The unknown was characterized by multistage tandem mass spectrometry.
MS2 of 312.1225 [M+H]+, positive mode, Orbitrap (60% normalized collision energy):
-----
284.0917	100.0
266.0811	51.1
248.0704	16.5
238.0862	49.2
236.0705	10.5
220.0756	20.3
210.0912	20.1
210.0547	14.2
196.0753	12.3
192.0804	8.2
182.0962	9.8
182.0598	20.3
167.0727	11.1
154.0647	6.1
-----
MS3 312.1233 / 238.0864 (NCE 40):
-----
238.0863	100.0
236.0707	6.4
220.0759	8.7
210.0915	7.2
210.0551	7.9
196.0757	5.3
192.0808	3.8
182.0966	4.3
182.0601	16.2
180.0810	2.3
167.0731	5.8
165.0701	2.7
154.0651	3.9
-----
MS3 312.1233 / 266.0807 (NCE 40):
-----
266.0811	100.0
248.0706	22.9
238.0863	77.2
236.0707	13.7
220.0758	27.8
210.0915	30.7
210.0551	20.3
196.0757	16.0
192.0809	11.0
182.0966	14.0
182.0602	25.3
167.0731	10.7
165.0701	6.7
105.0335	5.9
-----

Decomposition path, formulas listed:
C18H18NO4+, minus C3H6O2 gives C15H12NO2+
C18H18NO4+, minus C2H6O gives C16H12NO3+
Which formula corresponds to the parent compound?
C18H17NO4
Annotated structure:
CCOC(=O)c1cc2c(n(-c3ccccc3)c1=O)CCCC2=O
